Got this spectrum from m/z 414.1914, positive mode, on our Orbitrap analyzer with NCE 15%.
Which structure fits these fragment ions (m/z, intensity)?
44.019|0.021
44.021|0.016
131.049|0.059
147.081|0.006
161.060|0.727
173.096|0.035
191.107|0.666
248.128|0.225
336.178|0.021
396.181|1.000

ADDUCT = [M+H]+
NEUTRAL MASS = 413.1838
PRECURSOR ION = C23H28NO6+
FRAGMENTS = 396.181 C23H26NO5+, 248.128 C14H18NO3+, 191.107 C12H15O2+, 161.060 C10H9O2+, 131.049 C9H7O+
NEUTRAL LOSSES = H2O (water) to 396.181
FORMULA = C23H27NO6
RDBE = 11
GROUPS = amide; alcohol; methoxy; benzene ring
SMILES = COc1ccccc1C1(C(=O)NCCC(O)c2ccc3c(c2)OCO3)CCOCC1
